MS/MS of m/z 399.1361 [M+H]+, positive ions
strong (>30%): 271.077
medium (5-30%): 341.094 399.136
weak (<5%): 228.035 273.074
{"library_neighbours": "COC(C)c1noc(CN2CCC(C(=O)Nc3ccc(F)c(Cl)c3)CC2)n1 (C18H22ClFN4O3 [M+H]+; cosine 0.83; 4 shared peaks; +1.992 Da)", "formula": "C18H24Cl2N4O2", "fragments": "341.094 C15H19Cl2N4O+, 271.077 C13H17Cl2N2+", "smiles": "COC(C)c1noc(CN2CCN(CCc3ccc(Cl)c(Cl)c3)CC2)n1", "instrument": "Bruker timsTOF Pro 2", "collision_energy": "20 eV", "ccs": "190.2"}
